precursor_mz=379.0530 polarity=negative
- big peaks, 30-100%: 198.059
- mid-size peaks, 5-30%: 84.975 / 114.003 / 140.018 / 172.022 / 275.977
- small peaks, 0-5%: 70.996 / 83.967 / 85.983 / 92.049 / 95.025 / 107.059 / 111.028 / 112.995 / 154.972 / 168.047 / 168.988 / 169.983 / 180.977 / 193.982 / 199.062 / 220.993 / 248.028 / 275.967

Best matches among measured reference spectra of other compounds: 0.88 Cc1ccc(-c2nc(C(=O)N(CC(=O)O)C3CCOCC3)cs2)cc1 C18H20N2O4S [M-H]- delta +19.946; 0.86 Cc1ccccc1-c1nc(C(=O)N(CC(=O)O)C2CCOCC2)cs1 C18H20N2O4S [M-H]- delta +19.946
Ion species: [M-H]-
Formula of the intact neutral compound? C17H17ClN2O4S
Functional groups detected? carboxylic acid; amide; benzene ring; thiazole; aryl chloride
Resolved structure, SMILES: C(=O)(c1csc(-c2ccc(Cl)cc2)n1)N(CC(=O)O)C1CCOCC1
Instrument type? Bruker timsTOF Pro 2
Energy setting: 60 eV
CCS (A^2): 196.4
